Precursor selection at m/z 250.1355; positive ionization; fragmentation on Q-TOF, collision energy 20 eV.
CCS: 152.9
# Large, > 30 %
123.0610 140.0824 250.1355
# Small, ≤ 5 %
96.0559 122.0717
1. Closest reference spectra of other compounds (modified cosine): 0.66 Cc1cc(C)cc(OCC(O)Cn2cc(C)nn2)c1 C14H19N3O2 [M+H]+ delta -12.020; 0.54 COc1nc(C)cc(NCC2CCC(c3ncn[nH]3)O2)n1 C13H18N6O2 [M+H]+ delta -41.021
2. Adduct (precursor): [M+H]+
3. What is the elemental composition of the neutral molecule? C13H16FN3O
4. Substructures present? alcohol; benzene ring; pyrazole; aryl fluoride
5. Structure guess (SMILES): Cc1cccc(F)c1CNc1ccn(CCO)n1
6. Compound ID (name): 2-(3-{[(2-fluoro-6-methylphenyl)methyl]amino}-1H-pyrazol-1-yl)ethan-1-ol
